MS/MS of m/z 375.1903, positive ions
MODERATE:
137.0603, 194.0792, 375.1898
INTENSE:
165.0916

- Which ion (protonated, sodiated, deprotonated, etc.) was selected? [M+H]+
- What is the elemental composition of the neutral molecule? C18H25F3N2O3
- Output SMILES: c1(OC)cc(CNC(=O)C2CCN(CC(F)(F)F)CC2)ccc1OCC
- Name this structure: N-[(4-ethoxy-3-methoxyphenyl)methyl]-1-(2,2,2-trifluoroethyl)piperidine-4-carboxamide
- Instrument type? Bruker timsTOF Pro 2
- Which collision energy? 20 eV
- CCS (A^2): 190.9
